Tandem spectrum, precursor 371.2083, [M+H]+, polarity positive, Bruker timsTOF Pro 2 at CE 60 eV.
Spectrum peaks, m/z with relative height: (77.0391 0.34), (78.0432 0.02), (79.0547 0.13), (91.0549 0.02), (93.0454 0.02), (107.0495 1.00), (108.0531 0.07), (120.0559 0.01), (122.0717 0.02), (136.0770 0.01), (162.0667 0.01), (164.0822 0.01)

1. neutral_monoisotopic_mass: 370.2005
2. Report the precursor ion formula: C20H27N4O3+
3. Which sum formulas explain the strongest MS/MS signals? 107.0495 C7H7O+; 79.0547 C6H7+; 77.0391 C6H5+
4. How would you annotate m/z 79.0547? C6H7+
5. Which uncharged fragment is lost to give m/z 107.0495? C13H20N4O2
6. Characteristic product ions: 77.0391 = phenyl
7. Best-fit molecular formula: C20H26N4O3
8. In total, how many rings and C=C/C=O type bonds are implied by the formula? 10
9. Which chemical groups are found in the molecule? amide; aniline nitrogen; benzene ring; morpholine; pyrimidine
10. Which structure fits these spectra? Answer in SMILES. N(C)(Cc1cccc(OC(C)C)c1)C(=O)c1ccnc(N2CCOCC2)n1
